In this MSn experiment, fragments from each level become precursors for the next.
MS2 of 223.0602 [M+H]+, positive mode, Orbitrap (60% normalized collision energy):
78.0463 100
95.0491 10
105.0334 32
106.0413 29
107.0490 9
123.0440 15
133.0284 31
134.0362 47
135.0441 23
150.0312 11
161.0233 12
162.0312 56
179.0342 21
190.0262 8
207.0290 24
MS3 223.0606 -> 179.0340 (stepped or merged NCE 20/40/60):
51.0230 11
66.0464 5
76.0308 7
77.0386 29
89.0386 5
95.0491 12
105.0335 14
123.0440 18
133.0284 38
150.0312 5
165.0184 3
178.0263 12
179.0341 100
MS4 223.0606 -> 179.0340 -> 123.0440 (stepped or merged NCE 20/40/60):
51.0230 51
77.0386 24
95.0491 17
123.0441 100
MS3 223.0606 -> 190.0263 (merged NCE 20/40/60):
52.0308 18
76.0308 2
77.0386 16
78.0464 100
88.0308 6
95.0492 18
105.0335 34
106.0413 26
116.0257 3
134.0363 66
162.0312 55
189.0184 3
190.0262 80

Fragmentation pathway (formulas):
C11H11O5+ -(C2H4O)-> C9H7O4+ -(C2O2)-> C7H7O2+
C11H11O5+ -(CH5O)-> C10H6O4+
FORMULA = C11H10O5
CLASS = Coumarins and derivatives / Hydroxycoumarins
NP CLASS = Shikimates and Phenylpropanoids; Coumarins; Simple coumarins
NAME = Isofraxidin
SMILES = COc1cc2ccc(=O)oc2c(OC)c1O
